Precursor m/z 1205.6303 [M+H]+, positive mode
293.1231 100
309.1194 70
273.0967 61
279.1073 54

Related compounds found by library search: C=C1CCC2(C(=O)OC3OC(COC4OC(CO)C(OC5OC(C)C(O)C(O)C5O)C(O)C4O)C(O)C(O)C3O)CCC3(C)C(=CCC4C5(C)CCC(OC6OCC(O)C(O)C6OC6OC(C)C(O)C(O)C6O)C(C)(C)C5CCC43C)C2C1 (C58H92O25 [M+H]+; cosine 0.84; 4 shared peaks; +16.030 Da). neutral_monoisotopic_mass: 1204.6241. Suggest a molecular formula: C59H96O25. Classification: Prenol lipids. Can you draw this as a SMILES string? C1CC2(C)C(=CCC3C4(C)CCC(OC5OCC(O)C(O)C5OC5OC(C)C(O)C(O)C5O)C(C)(C)C4CCC32C)C2CC(C)(C)CCC12C(=O)OC1OC(COC2OC(CO)C(OC3OC(C)C(O)C(O)C3O)C(O)C2O)C(O)C(O)C1O. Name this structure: Hederasaponin B. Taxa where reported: Hedera helix, Eleutherococcus senticosus, Anemone flaccida and 12 more. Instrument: Orbitrap ID-X. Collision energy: NCE 15.
